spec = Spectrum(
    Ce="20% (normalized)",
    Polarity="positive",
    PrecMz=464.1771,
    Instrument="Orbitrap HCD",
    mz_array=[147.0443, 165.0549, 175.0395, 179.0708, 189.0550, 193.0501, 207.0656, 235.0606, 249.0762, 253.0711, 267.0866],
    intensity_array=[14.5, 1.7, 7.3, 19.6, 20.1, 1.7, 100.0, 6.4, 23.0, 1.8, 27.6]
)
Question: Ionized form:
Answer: [M+NH4]+
Question: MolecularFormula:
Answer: C19H26O12
Question: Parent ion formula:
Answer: C19H30NO12+
Question: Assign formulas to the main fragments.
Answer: 267.0866 C13H15O6+, 249.0762 C13H13O5+, 235.0606 C12H11O5+, 207.0656 C11H11O4+, 189.0550 C11H9O3+, 179.0708 C10H11O3+, 175.0395 C10H7O3+, 147.0443 C9H7O2+
Question: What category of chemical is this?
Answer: Prenol lipids / Terpene glycosides
Question: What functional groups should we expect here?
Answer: ester, alcohol, methoxy, glycoside
Question: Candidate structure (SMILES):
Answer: COC(=O)C1=COC(OC2OC(CO)C(O)C(O)C2O)C2C(COC(C)=O)=CC(O)C12
Question: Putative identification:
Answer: Daphylloside
Question: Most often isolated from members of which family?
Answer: Rubiaceae
